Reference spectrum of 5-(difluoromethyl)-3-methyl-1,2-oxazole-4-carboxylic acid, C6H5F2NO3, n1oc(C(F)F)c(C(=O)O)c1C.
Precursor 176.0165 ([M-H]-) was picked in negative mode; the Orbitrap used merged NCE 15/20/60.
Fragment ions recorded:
[42.9986, 13%]  [64.0188, 6%][C4H2N-]  [65.0029, 7%][C4HO-]  [65.9981, 17%][C3NO-]  [70.9935, 8%]  [112.0201, 3%][C5H3FNO-]  [132.0261, 100%][C5H4F2NO-]  [176.0162, 9%][C6H4F2NO3-]
